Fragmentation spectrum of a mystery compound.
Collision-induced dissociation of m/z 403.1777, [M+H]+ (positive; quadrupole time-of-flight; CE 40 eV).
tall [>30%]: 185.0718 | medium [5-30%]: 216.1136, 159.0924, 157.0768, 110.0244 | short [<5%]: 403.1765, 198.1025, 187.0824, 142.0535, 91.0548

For [M+H]+ the neutral molecule weighs 403.1777 - 1.0073 = 402.1704.
Even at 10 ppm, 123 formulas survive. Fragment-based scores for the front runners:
C20H23FN4O4 +0.2 ppm, 100%
C18H25F3N4OS +0.8 ppm, 100%
C16H22N10OS +1.4 ppm, 100%
C13H23FN10O2S -1.5 ppm, 100%
C23H22N4O3 +3.1 ppm, 100%
Tie-break: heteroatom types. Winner C23H22N4O3 (+3.1 ppm, RDBE 15); runner-up C20H23FN4O4 needs more element kinds.
My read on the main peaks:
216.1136 C12H14N3O+, loss of C11H9NO2
185.0718 C11H9N2O+, loss of C12H14N2O2
159.0924 C10H11N2+, loss of C13H12N2O3
157.0768 C10H9N2+, loss of C13H14N2O3
110.0244 C5H4NO2+, loss of C18H19N3O
91.0548 C7H7+, loss of C16H16N4O3; benzyl/tropylium
Structure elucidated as Cc1nc2ccc(C(=O)N(C)C3CC(=O)N(Cc4ccccc4)C3=O)cc2nc1C; its formula is C23H22N4O3.
